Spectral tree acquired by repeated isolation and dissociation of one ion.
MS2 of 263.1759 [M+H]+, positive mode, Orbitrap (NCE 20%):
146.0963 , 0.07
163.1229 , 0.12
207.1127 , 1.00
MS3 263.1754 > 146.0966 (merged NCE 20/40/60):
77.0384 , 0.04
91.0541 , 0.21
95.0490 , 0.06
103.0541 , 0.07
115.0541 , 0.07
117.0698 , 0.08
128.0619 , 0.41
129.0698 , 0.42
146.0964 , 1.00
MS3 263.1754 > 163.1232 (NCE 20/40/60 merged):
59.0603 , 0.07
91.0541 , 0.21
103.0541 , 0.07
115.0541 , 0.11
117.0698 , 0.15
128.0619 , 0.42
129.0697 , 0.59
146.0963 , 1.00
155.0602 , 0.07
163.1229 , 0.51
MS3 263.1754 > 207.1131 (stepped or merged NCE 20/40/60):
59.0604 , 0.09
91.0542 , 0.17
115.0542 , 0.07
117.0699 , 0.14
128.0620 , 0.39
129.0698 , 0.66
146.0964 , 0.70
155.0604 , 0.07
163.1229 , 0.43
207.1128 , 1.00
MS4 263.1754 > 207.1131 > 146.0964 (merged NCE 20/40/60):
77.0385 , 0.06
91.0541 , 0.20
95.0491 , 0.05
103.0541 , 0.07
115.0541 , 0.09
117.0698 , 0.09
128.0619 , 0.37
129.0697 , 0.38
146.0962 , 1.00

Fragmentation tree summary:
C15H23N2O2+ -(C5H11NO2)-> C10H12N+
C15H23N2O2+ -(C5H8O2)-> C10H15N2+
C15H23N2O2+ -(C4H8)-> C11H15N2O2+ -(CH3NO2)-> C10H12N+
Question: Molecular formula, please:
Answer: C15H22N2O2
Question: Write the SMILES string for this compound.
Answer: CC(C)(C)OC(=O)NC1CNCC1c1ccccc1
Question: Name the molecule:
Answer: tert-butyl 4-phenylpyrrolidin-3-ylcarbamate
